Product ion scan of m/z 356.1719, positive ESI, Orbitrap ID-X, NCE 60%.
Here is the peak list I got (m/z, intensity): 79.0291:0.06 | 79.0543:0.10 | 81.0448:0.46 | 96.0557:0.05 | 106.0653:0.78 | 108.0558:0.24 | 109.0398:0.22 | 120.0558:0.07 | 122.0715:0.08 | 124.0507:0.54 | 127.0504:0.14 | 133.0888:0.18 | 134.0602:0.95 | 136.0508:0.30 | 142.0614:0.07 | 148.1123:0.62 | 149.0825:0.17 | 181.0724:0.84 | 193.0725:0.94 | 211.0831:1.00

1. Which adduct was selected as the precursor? [M+H]+
2. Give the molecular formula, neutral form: C18H21N5O3
3. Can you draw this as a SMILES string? CC(C)c1ccc(NC(=O)Cn2cnc3c2c(=O)n(C)c(=O)n3C)cc1
